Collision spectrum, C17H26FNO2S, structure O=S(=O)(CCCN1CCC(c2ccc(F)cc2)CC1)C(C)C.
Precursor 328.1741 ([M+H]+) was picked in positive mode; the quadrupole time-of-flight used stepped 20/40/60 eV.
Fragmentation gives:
70.0652 46
107.0165 225
109.0452 40
121.0452 53
149.0763 50
178.1033 103
192.1190 560
220.1500 127
286.1275 142
328.1747 999
CCS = 178.1
